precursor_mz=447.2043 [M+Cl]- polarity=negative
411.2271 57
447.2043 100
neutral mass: 412.2362
formula: C24H32N2O4
smiles: O=C(NC1CCC(Oc2ccc(C(=O)O)cc2)CC1)NC12CC3CC(CC(C3)C1)C2
name: trans-AUCB
instrument: Orbitrap ID-X
collision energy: 20% (normalized)
